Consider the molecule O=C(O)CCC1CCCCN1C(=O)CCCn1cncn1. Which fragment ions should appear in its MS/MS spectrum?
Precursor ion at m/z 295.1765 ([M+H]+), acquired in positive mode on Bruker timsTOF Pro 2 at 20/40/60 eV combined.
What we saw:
strong (>30%): 226.1446
medium (5-30%): 81.0700 86.0605 95.0859
weak (<5%): 79.0544 98.0604 123.0809
Collision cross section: 162.5
